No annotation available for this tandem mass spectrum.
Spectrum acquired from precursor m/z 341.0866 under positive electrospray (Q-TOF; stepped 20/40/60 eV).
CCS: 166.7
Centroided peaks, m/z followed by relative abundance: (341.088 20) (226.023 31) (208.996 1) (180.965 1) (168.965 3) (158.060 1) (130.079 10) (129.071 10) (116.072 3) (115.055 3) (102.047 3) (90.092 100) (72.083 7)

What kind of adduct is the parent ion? [M+H]+. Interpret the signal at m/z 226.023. C10H13BrN+. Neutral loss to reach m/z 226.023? C5H9NO2. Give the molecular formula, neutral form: C15H21BrN2O2. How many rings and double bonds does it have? 6. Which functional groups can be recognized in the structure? alcohol, urea, benzene ring, aryl bromide. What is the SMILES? CC(CO)N(C)C(=O)NCC1(c2cccc(Br)c2)CC1.
